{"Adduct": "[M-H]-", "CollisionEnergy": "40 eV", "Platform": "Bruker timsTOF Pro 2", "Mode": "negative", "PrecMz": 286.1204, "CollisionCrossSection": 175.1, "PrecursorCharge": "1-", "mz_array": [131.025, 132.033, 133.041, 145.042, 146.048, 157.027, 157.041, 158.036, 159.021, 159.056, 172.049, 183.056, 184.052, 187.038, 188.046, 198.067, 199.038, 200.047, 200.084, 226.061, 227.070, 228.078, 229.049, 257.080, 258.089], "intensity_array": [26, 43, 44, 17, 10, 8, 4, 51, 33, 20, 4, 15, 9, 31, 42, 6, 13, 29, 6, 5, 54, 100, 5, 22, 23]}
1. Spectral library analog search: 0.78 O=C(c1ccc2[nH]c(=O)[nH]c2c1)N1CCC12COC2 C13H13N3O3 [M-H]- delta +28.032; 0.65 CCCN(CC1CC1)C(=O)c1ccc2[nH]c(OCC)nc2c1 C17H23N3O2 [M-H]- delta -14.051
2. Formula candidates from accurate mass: C7H19ClFN7O2 (+1.4 ppm), C15H17N3O3 (+2.4 ppm), C12H24ClF2NS (-3.2 ppm), C10H17F4N3O2 (+6.9 ppm); 27 CHNOPSFCl formulas within 10 ppm
3. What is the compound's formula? C15H17N3O3
4. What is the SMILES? CCOc1nc2cc(C(=O)N3CCC34COC4)ccc2[nH]1
